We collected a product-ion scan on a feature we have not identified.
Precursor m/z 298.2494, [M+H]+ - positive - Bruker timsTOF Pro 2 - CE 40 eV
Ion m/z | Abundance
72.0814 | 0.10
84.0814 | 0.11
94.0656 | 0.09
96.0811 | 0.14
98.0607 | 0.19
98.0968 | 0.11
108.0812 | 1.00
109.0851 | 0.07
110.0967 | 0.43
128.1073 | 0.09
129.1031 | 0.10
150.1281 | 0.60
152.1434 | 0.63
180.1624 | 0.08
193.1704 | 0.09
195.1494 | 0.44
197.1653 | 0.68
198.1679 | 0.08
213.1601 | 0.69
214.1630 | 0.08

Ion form [M+H]+; neutral M computed as 298.2494 - 1.0073 = 297.2421.
Exam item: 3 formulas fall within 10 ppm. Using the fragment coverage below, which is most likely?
C16H31N3O2 +1.7 ppm, 96%
C9H28FN9O +6.9 ppm, 34%
C14H30F3N3 +9.9 ppm, 2%
Since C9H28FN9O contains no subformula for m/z 152.1434, and C16H31N3O2 yields C10H18N+, the latter is preferred.
Record: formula C16H31N3O2; mass accuracy +1.7 ppm; RDBE 3; chosen by fragment support.
Reading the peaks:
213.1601 C11H21N2O2+, loss of piperidine (C5H11N)
197.1653 C11H21N2O+, loss of C5H11NO
195.1494 C11H19N2O+, loss of C5H13NO
152.1434 C10H18N+, loss of C6H14N2O2
150.1281 C10H16N+, loss of C6H16N2O2
110.0967 C7H12N+, loss of C9H20N2O2
108.0812 C7H10N+, loss of C9H22N2O2
98.0607 C5H8NO+, loss of C11H24N2O
96.0811 C6H10N+, loss of C10H22N2O2
Bond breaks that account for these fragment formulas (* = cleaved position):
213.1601 *CC1(O)CCN(CC(=O)NC(C)C)CC1
197.1653 *N1CCC(O)(CN2CCCCC2)CC1
195.1494 *N1CCC(O)(CN2CCCCC2)CC1
98.0607 *CC(=O)NC(C)C
We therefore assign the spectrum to CC(C)NC(=O)CN1CCC(O)(CN2CCCCC2)CC1, a compound of formula C16H31N3O2.
